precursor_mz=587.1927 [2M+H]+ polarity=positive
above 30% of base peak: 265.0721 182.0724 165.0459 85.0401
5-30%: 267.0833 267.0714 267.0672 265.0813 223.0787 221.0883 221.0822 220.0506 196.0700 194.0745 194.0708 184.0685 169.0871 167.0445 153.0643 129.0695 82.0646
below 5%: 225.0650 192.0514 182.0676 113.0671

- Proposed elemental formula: C14H16ClN3O2
- Count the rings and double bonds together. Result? 8
- Structure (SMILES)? O=C1NCC(C(=O)N2CCCC2c2cccc(Cl)c2)N1
- Which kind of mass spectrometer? Bruker timsTOF Pro 2
- CE: 60 eV
- Collision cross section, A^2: 225.3
